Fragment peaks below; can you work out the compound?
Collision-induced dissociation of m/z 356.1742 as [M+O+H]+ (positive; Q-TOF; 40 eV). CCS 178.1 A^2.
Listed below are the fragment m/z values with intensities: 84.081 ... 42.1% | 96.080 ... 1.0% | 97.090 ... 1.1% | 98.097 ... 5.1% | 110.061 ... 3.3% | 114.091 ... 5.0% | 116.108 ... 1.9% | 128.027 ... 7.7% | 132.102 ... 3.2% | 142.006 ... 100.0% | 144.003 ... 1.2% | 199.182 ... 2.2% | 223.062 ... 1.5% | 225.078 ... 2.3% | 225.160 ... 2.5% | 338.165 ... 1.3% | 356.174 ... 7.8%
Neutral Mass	339.1714
Precursor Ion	C17H27ClN3O3+
Fragments	142.006 C6H5ClNO+, 114.091 C6H12NO+, 110.061 C6H8NO+, 98.097 C6H12N+, 84.081 C5H10N+
Diagnostic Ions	84.081 = tetrahydropyridinium (piperidine type)
Formula	C17H26ClN3O2
Rdbe	6
Groups	amide, tertiary amine, piperidine, pyrrolidine, aryl chloride
Smiles	Cn1cc(Cl)cc1C(=O)N1CCC(OCCN2CCCC2)CC1
